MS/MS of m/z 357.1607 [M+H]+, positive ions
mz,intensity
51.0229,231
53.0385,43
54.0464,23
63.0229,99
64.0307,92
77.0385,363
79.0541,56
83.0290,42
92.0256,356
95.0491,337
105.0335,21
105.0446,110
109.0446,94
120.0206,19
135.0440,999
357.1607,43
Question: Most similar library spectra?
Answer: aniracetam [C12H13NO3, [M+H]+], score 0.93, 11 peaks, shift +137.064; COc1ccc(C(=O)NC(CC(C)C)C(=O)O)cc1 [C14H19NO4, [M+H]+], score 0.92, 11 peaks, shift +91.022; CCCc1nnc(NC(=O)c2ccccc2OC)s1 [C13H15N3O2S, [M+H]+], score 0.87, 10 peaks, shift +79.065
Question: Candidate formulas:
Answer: C13H29N2O5PS (-0.2 ppm), C20H21FN2O3 (-0.6 ppm), C10H19F3N8O3 (+0.6 ppm), C16H25F4O2P (+1.7 ppm), C16H30Cl2O4 (+3.7 ppm); 34 CHNOPSFCl formulas within 5 ppm
Question: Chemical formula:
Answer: C20H21FN2O3
Question: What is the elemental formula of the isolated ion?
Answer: C20H22FN2O3+
Question: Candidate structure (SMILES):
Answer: COc1ccccc1C(=O)NCC1CC(=O)N(Cc2ccc(F)cc2)C1
Question: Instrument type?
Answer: Orbitrap ID-X, MSn scans merged into one pseudo-MS2
Question: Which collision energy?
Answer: stepped or merged NCE 20/30/40/60
